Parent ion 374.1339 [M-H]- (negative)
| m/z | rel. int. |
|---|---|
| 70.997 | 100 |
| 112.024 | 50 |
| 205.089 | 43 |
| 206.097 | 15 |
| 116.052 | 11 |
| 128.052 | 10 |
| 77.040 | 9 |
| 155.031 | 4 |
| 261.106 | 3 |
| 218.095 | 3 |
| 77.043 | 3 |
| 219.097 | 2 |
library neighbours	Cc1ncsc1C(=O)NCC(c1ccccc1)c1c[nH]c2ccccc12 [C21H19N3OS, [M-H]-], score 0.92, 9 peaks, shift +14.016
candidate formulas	C16H20F3N3O4 (+1.6 ppm), C22H21N3OS (+1.7 ppm), C10H22FN5O9 (+2.7 ppm); 99 CHNOPSFCl formulas within 10 ppm
formula	C22H21N3OS
fragments	128.052 C9H6N-; 116.052 C8H6N-; 112.024 C5H6NS-
smiles	c1ccc2c(C(CNC(=O)c3sc(C)nc3C)c3ccccc3)c[nH]c2c1
instrument	Bruker timsTOF Pro 2
collision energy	40 eV
ccs	194.6
